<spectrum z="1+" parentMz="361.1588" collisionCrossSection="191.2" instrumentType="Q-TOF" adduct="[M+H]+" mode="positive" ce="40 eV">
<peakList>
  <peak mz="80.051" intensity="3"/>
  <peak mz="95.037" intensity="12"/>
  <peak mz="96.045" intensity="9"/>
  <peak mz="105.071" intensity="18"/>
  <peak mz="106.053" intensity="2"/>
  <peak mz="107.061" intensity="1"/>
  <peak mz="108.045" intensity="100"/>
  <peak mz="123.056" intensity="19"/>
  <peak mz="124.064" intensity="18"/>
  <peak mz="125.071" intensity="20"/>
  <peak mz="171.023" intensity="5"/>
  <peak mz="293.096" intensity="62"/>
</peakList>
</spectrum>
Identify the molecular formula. C19H24N2O3S. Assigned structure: O=S(=O)(CCc1ccccc1)NCc1ccc(OC2CCCC2)nc1.
